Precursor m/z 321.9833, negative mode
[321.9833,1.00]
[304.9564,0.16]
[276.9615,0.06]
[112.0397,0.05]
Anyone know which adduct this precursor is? [M-H]-. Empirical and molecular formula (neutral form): C12H10BrN3O3. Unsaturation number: 9. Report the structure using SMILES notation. O=C1CCC(N2Cc3cc(Br)cnc3C2=O)C(=O)N1. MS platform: Orbitrap ID-X. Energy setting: NCE 20%.
